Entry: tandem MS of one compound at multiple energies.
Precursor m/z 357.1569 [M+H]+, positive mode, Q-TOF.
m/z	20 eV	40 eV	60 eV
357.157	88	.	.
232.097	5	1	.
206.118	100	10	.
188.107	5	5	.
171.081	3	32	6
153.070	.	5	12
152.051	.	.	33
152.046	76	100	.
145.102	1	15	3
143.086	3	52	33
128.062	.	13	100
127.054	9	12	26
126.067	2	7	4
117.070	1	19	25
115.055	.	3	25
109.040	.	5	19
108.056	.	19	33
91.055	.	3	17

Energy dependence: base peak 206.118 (C12H16NO2+) at low CE -> 128.062 (C10H8+) at high CE.
Give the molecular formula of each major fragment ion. 206.118 C12H16NO2+, 171.081 C12H11O+, 153.070 C12H9+, 152.051 C11H6N+, 152.046 C6H6N3O2+, 145.102 C11H13+, 143.086 C11H11+, 128.062 C10H8+
Identify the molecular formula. C18H20N4O4
Inferred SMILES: COc1nccc(NC(=O)N2CCC(c3ccccc3C(=O)O)CC2)n1
